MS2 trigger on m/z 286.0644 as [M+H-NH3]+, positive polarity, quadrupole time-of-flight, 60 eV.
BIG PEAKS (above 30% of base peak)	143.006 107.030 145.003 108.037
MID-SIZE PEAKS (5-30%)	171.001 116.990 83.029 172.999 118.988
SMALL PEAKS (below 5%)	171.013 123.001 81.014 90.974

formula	C13H16ClFN2O3
groups	amide; methoxy; benzene ring; aryl fluoride; aryl chloride
smiles	COCCN(CC(N)=O)C(=O)c1cc(C)c(F)cc1Cl
